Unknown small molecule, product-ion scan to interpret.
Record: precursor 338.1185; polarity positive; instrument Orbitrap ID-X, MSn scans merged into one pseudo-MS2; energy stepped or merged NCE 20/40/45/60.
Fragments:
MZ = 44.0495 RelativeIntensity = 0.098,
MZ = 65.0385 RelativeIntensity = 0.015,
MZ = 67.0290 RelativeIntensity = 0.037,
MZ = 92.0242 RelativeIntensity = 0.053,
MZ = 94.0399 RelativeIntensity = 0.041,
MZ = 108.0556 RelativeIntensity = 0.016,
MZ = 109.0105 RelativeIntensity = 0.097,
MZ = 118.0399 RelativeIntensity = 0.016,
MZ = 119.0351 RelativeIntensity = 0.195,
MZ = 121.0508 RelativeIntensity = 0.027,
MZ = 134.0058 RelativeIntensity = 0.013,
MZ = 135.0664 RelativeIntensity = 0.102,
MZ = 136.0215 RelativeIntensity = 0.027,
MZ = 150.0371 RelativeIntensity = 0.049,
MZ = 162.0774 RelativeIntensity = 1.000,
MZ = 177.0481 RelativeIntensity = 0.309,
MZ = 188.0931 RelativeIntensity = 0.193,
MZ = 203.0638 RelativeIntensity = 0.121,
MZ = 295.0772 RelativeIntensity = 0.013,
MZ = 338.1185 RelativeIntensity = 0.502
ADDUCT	[M+H]+
FORMULA	C16H15N7S
SMILES	c1ccc2sc(N3CCN(c4ncnc5nc[nH]c45)CC3)nc2c1
NAME	6-[4-(1,3-benzothiazol-2-yl)piperazin-1-yl]-9H-purine
